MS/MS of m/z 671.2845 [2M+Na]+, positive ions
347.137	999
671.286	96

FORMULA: C19H20N2O3
INSTRUMENT: Bruker timsTOF Pro 2
COLLISION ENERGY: 20 eV
CCS: 261.1
